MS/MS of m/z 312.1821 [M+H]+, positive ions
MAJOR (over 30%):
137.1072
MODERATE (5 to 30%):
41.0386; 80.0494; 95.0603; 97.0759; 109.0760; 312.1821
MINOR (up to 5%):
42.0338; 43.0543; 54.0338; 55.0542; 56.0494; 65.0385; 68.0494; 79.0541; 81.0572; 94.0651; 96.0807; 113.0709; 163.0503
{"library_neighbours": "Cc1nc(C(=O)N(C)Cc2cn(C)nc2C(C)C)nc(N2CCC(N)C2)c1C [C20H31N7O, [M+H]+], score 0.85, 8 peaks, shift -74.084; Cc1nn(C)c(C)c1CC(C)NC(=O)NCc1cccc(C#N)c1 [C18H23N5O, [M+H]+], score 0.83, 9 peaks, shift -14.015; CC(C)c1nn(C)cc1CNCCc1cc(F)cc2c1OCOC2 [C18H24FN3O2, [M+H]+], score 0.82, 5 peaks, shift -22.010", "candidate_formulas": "C17H21N5O (+0.7 ppm), C14H30FNOS2 (-1.5 ppm), C17H29NS2 (+2.2 ppm), C12H21F4N5 (+4.9 ppm), C16H25NO5 (+5.0 ppm); 10 CHNOPSFCl formulas within 5 ppm", "formula": "C17H21N5O", "fragments": "137.1072 C8H13N2+, 109.0760 C6H9N2+, 97.0759 C5H9N2+, 95.0603 C5H7N2+, 80.0494 C5H6N+", "smiles": "CCCn1nc(C)cc1CN(C)C(=O)c1cn2ccccc2n1", "instrument": "Orbitrap ID-X, MSn scans merged into one pseudo-MS2", "collision_energy": "stepped or merged NCE 15/20/40/60"}
